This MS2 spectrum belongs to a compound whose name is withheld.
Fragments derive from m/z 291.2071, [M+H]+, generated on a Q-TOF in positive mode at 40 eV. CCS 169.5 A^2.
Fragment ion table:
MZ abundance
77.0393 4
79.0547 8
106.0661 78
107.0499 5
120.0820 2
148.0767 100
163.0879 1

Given [M+H]+, one obtains M = 291.2071 - 1.0073 = 290.1998 Da.
Exam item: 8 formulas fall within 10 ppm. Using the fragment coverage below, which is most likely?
C10H26N8S -1.0 ppm, 4%
C17H26N2O2 +1.4 ppm, 100%
C12H27ClN6 +4.3 ppm, 54%
C15H25F3N2 +9.8 ppm, 4%
Result: C17H26N2O2 explains the most MS/MS signal at +1.4 ppm, RDBE 6.
Assigned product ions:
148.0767 C9H10NO+, loss of C8H17NO
107.0499 C7H7O+, loss of C10H20N2O
106.0661 C7H8N+, loss of C10H19NO2
79.0547 C6H7+, loss of C11H20N2O2
77.0393 C6H5+, loss of C11H22N2O2; phenyl
Fragment-to-structure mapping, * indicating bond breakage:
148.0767 *Cc1cccc(NC(C)=O)c1
106.0661 *Cc1cccc(N*)c1
79.0547 *c1cccc(*)c1
77.0393 *c1cccc(*)c1
It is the C17H26N2O2 compound drawn as CC(=O)Nc1cccc(CN(C(C)C)C2CCOCC2)c1.
